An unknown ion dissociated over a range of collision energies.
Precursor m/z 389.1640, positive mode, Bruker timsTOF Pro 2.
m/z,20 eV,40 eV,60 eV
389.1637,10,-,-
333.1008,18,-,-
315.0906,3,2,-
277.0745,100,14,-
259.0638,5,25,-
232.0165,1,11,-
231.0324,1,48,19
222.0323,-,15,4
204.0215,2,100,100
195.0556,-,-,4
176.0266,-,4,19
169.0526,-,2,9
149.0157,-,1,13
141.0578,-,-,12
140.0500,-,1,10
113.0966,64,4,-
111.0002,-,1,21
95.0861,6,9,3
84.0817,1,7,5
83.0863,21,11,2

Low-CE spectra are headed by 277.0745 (C14H14ClN2O2+); high-CE spectra are headed by 204.0215 (C11H7ClNO+).
Q: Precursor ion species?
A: [M+H]+
Q: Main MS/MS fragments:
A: 333.1008 C17H18ClN2O3+; 277.0745 C14H14ClN2O2+; 259.0638 C14H12ClN2O+; 232.0165 C12H7ClNO2+; 231.0324 C12H8ClN2O+; 204.0215 C11H7ClNO+; 176.0266 C10H7ClN+; 141.0578 C10H7N+
Q: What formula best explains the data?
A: C21H25ClN2O3
Q: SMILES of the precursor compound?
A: CCN(C(=O)c1cccc(Oc2ccc(Cl)cc2)n1)C1CCOC(C)(C)C1
